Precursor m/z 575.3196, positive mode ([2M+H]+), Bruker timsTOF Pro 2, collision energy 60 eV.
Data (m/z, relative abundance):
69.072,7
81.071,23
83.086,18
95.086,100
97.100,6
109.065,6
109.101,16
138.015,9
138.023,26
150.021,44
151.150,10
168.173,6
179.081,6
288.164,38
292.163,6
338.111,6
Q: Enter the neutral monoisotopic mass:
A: 287.1555
Q: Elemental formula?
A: C14H25NO3S
Q: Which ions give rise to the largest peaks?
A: 288.164 C14H26NO3S+; 151.150 C11H19+; 138.023 C3H8NO3S+; 109.101 C8H13+; 95.086 C7H11+; 83.086 C6H11+; 81.071 C6H9+; 69.072 C5H9+
Q: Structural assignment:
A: CS(=O)(=O)CC(=O)N1CCCC1CC1CCCCC1
